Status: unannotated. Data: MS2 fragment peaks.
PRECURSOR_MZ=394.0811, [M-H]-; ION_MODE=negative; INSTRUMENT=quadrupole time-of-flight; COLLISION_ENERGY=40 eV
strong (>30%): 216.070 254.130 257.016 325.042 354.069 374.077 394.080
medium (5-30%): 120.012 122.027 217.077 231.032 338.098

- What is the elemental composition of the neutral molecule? C15H20ClF2N3O3S
- Suggested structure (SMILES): CC(C)NS(=O)(=O)c1ccc(Cl)c(C(=O)N2CCNCC2C(F)F)c1
